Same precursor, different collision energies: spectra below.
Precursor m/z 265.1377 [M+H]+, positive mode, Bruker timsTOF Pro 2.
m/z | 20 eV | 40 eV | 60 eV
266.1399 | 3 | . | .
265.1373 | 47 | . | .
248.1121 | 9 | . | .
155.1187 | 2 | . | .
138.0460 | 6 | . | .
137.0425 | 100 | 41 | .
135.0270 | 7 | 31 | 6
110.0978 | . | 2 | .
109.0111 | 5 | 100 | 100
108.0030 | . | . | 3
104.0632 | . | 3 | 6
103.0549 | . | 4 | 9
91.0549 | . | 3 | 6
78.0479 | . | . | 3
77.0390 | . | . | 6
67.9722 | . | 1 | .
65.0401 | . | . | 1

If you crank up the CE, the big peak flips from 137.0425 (C8H9S+) to 109.0111 (C6H5S+).
Question: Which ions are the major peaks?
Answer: 137.0425 C8H9S+, 135.0270 C8H7S+, 109.0111 C6H5S+
Question: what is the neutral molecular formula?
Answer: C14H20N2OS
Question: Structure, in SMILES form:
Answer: C1CC(C(N)=O)CCN1CCSc1ccccc1
